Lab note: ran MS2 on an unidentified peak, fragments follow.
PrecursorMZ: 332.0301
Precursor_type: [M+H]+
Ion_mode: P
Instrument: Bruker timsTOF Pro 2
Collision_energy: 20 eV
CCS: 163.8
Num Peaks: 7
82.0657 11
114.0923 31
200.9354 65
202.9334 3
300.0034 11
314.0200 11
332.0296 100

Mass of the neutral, [M+H]+ basis: 332.0301 - 1.0073 = 331.0228 Da
The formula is C13H15BrFNO3 (+2.7 ppm, RDBE 6).
Key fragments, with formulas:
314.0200 C13H14BrFNO2+, loss of water (H2O)
300.0034 C12H12BrFNO2+, loss of methanol (CH4O)
200.9354 C7H3BrFO+, loss of C6H13NO2
114.0923 C6H12NO+, loss of C7H4BrFO2
82.0657 C5H8N+, loss of C8H8BrFO3
Putative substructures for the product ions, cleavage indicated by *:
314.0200 *CC1CC(OC)CN1C(=O)c1ccc(F)c(Br)c1
200.9354 *C(=O)c1ccc(F)c(Br)c1
114.0923 *CC1CC(OC)CN1*
Note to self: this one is COC1CC(CO)N(C(=O)c2ccc(F)c(Br)c2)C1, C13H15BrFNO3.
